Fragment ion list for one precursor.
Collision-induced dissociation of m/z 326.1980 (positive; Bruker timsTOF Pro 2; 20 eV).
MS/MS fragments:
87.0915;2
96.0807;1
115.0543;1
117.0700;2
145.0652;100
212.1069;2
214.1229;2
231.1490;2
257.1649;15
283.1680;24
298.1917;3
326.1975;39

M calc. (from [M+H]+): 326.1980 - 1.0073 = 325.1907 Da
The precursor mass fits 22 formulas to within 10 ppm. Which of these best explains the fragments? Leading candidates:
C10H25ClFN9 +0.5 ppm, 97%
C18H23N5O +1.4 ppm, 100%
C15H24FN5O2 -2.1 ppm, 97%
C13H23F4N5 +5.4 ppm, 98%
Preferred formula C18H23N5O -- +1.4 ppm, RDBE 10, strongest fragment support.
Interpretation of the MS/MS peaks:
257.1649 C16H21N2O+, loss of C2H3N3
145.0652 C10H9O+, loss of C8H15N5
Fragment-to-structure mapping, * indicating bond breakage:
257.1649 *C1CN(C(=O)c2cccc(C3CC3)c2)CC1N(C)C
145.0652 *C(=O)c1cccc(C2CC2)c1
Structure: CN(C)C1CN(C(=O)c2cccc(C3CC3)c2)CC1n1ccnn1 (C18H23N5O).
